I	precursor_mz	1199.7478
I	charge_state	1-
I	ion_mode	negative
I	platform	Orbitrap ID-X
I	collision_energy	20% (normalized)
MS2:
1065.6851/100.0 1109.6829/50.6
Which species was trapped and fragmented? [M+HCOO]-. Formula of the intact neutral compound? C52H98N16O13. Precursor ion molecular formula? C53H99N16O15-. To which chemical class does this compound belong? Organic Polymers > Polypeptides. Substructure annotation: amide, lactam, alcohol, primary amine. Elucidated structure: CCC(C)CCCC(=O)NC(CCN)C(=O)NC(C(=O)NC(CCN)C(=O)NC1CCNC(=O)C(C(C)O)NC(=O)C(CCN)NC(=O)C(CCN)NC(=O)C(CC(C)C)NC(=O)C(CC(C)C)NC(=O)C(CCN)NC1=O)C(C)O. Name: colistin.
